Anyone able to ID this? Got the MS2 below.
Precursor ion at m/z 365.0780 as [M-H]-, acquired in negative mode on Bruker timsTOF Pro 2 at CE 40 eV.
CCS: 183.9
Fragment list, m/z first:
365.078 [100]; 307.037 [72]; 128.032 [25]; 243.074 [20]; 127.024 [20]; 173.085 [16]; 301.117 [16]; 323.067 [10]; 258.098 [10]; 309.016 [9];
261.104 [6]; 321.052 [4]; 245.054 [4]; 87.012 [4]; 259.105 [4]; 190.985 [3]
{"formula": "C17H16F2N2O3S", "smiles": "CC(=O)N1c2ccc(S(=O)(=O)Nc3cc(F)cc(F)c3)cc2CC1C", "name": "1-acetyl-N-(3,5-difluorophenyl)-2-methyl-2,3-dihydro-1H-indole-5-sulfonamide"}
